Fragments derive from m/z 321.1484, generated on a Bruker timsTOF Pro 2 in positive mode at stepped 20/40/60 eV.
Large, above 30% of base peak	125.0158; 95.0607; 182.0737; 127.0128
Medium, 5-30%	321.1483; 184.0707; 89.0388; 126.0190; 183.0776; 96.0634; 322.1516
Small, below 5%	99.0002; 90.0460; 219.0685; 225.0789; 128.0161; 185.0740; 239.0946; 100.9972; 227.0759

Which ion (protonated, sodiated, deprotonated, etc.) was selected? [M+H]+
Q: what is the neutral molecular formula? C16H21ClN4O
SMILES: CCN(CC(=O)NCc1cnn(C)c1)Cc1ccccc1Cl
